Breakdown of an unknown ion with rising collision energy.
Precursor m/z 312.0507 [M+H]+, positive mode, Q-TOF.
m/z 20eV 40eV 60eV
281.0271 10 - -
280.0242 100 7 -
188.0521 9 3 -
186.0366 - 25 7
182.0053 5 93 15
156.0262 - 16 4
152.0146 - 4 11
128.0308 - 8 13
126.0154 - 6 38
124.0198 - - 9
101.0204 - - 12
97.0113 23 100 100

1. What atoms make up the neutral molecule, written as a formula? C14H11F2NO3S
2. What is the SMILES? COC(=O)c1cc(NC(=O)Cc2ccsc2)c(F)cc1F
